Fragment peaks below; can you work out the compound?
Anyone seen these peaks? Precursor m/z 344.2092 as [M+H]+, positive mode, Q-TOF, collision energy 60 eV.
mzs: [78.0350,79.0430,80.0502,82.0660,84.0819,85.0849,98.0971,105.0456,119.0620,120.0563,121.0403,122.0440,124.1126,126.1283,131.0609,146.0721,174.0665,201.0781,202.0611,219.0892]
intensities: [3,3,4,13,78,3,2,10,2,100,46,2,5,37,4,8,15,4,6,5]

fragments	126.1283 C8H16N+; 120.0563 C6H6N3+; 84.0819 C5H10N+
diagnostic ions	84.0819 = tetrahydropyridinium (piperidine type)
formula	C18H25N5O2
smiles	CC(C)N1CCC(NC(=O)CCc2nc(-c3ccncc3)no2)CC1
